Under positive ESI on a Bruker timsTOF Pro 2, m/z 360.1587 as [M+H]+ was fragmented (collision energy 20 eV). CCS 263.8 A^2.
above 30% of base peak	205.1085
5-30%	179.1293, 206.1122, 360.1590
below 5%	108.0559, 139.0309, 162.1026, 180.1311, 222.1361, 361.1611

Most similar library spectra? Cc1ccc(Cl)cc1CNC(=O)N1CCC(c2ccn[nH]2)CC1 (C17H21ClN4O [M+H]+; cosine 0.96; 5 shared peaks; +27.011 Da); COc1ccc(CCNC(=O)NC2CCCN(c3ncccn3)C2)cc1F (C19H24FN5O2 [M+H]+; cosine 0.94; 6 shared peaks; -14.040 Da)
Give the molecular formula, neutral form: C18H22ClN5O
What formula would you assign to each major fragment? 205.1085 C10H13N4O+; 179.1293 C9H15N4+
Suggested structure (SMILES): CC(NC(=O)NC1CCN(c2cccnn2)CC1)c1cccc(Cl)c1
Name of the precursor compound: 1-[(1R)-1-(3-chlorophenyl)ethyl]-3-[1-(pyridazin-3-yl)piperidin-4-yl]urea
